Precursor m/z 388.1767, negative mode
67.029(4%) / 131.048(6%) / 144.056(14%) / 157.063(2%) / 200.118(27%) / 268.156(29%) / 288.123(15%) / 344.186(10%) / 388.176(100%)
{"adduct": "[M-H]-", "formula": "C22H23N5O2", "fragments": "344.186 C21H22N5-; 288.123 C17H14N5-; 268.156 C15H18N5-", "neutral_losses": "CO2 (carbon dioxide) to 344.186", "smiles": "O=C(O)c1cccc(Nc2ccnc(Nc3ccc(N4CCCCC4)cc3)n2)c1", "instrument": "Orbitrap ID-X", "collision_energy": "NCE 20/30/60 merged"}
